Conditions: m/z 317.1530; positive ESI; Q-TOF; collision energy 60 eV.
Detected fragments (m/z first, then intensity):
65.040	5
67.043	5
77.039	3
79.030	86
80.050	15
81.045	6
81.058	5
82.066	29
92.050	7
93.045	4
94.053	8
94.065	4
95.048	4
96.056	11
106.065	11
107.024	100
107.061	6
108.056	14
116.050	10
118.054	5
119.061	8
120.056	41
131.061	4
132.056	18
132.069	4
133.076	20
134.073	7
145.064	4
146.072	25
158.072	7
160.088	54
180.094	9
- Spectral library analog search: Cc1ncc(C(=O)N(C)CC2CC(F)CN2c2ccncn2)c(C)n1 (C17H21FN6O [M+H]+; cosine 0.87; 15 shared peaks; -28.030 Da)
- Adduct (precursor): [M+H]+
- Neutral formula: C15H17FN6O
- Main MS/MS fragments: 180.094 C9H11FN3+, 146.072 C8H8N3+, 133.076 C8H9N2+, 132.056 C7H6N3+, 108.056 C5H6N3+, 107.024 C5H3N2O+, 96.056 C4H6N3+, 82.066 C5H8N+
- What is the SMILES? CN(CC1CC(F)CN1c1ccncn1)C(=O)c1cncnc1
- Which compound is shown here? N-{[(2S,4S)-4-fluoro-1-(pyrimidin-4-yl)pyrrolidin-2-yl]methyl}-N-methylpyrimidine-5-carboxamide
